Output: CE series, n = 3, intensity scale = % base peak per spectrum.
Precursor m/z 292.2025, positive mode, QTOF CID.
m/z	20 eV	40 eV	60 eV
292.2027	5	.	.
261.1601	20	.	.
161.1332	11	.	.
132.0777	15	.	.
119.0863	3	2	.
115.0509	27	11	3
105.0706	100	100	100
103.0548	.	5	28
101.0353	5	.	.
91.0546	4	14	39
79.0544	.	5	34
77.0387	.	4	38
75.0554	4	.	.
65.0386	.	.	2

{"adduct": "[M+H]+", "formula": "C16H25N3O2", "smiles": "CCC(NCC(=O)NC(=O)NC)C(C)(C)c1ccccc1"}
